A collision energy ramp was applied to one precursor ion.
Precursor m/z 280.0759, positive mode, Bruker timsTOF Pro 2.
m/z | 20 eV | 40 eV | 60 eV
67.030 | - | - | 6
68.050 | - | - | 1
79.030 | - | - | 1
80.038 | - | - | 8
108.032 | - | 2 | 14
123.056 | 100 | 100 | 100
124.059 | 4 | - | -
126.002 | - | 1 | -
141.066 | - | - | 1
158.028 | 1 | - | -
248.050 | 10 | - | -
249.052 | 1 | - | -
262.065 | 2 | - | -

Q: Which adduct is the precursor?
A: [M+H]+
Q: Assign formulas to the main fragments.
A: 248.050 C11H10N3O2S+, 123.056 C6H7N2O+, 108.032 C5H4N2O+
Q: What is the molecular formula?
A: C12H13N3O3S
Q: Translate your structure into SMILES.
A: COC(=O)c1csc(NC(=O)c2cc(CC)n[nH]2)c1
